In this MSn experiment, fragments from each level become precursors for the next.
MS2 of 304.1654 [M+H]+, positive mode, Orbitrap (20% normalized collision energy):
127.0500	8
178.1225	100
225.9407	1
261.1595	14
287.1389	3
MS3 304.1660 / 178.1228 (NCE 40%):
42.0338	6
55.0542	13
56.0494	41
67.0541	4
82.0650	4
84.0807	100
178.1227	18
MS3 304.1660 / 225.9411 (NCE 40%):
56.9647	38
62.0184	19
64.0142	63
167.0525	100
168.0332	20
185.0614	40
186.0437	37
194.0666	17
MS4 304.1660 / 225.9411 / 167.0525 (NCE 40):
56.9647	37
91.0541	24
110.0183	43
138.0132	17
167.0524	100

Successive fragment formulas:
C16H22N3O3+, minus C5H6N2O2 gives C11H16NO+
FORMULA: C16H21N3O3
SMILES: Oc1ccc(C2CCN(C(=O)C3(NC(N)=O)CC3)CC2)cc1
